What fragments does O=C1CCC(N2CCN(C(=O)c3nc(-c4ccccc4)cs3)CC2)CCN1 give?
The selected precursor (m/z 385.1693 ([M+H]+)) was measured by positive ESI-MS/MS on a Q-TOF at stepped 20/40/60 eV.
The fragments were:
strong (>30%): 112.076 231.059 385.170
medium (5-30%): 160.022 162.038 187.033 188.017 257.074 274.101 356.142
weak (<5%): 94.066 133.011 155.119 180.150 328.111
Ion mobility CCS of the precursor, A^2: 186.5
